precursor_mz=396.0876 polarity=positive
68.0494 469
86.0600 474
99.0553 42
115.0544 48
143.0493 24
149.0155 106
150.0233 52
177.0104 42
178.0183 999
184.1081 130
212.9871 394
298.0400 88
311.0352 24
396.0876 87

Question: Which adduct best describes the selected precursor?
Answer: [M+H]+
Question: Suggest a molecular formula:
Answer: C18H19Cl2N3O3
Question: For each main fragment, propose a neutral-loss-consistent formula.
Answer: 298.0400 C14H14Cl2NO2+, 212.9871 C10H7Cl2O+, 184.1081 C8H14N3O2+, 150.0233 C9H7Cl+, 149.0155 C9H6Cl+, 115.0544 C9H7+, 86.0600 C4H8NO+, 68.0494 C4H6N+
Question: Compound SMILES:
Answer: C1(c2ccc(Cl)cc2Cl)CC1C(=O)N1CC(O)CC1c1nnc(CC)o1
Question: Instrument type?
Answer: Orbitrap ID-X
Question: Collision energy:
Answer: stepped or merged NCE 20/30/60
